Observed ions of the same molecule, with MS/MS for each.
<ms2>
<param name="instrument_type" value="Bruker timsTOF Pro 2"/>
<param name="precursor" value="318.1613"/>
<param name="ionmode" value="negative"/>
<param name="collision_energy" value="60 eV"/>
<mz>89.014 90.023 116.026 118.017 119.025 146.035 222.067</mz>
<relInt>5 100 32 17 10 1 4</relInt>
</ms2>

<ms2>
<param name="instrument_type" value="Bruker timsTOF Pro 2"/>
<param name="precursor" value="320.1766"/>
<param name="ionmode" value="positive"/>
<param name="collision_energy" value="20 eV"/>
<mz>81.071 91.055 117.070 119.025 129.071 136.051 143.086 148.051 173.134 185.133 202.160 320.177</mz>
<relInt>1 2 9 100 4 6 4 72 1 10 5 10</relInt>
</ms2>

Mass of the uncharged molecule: 319.1686 from 318.1613 as [M-H]-, 319.1693 from 320.1766 as [M+H]+.
- What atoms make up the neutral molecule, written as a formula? C20H21N3O
- Annotated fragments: from the [M-H]- precursor, 119.025 C6H3N2O-; 118.017 C6H2N2O-; 116.026 C6H2N3-; 90.023 C5H2N2-; 89.014 C5HN2-
- Structural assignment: c1cccc(C2N(C(=O)c3c[nH]c(C#N)c3)CC23CCCCC3)c1
